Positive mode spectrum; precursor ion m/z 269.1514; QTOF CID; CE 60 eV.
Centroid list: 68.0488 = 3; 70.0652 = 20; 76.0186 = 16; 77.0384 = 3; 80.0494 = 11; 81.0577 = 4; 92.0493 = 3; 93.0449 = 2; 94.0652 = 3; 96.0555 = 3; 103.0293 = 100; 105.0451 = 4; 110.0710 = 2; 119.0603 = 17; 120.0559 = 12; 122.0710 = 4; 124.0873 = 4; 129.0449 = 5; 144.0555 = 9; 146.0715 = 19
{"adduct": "[M+H]+", "neutral_mass": "268.1436", "precursor_ion": "C14H17N6+", "fragments": "146.0715 C8H8N3+; 120.0559 C6H6N3+; 119.0603 C7H7N2+; 103.0293 C6H3N2+; 76.0186 C5H2N+", "formula": "C14H16N6", "rdbe": "10", "groups": "aniline nitrogen; nitrile; pyridine", "smiles": "CC(C)c1nnc2n1CCN(c1ccc(C#N)cn1)C2"}
